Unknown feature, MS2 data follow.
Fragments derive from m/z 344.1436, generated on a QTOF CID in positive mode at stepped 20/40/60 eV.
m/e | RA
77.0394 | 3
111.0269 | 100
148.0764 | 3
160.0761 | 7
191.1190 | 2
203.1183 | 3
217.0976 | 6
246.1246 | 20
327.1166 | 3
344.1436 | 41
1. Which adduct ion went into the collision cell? [M+H]+
2. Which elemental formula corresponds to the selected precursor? C18H22N3O2S+
3. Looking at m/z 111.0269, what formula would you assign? C6H7S+
4. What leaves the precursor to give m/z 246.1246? C5H6S
5. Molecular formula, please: C18H21N3O2S
6. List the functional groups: urea, pyridine, piperidine, thiophene
7. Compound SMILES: Cc1cscc1CNC(=O)N1CC2CC(C1)c1cccc(=O)n1C2
